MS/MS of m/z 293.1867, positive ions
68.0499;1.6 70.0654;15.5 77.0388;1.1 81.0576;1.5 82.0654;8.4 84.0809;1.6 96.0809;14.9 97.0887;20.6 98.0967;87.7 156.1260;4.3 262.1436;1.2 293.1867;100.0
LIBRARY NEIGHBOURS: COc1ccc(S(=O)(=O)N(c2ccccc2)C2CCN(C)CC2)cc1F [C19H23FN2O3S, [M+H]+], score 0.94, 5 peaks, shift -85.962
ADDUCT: [M+H]+
NEUTRAL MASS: 292.1787
CANDIDATE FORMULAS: C13H25FN2O4 (-1.4 ppm), C16H24N2O3 (+2.5 ppm), C11H25ClN6O (+5.4 ppm), C9H21FN8O2 (+7.8 ppm), C16H27ClF2 (+8.5 ppm); 14 CHNOPSFCl formulas within 10 ppm
FORMULA: C16H24N2O3
FRAGMENTS: 98.0967 C6H12N+, 97.0887 C6H11N+, 70.0654 C4H8N+
SMILES: CCOc1ccccc1OCC(=O)NC1CCCN(C)C1
NAME: 2-(2-ethoxyphenoxy)-N-(1-methylpiperidin-3-yl)acetamide
INSTRUMENT: Bruker timsTOF Pro 2
COLLISION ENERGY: stepped 20/40/60 eV
CCS: 175.1
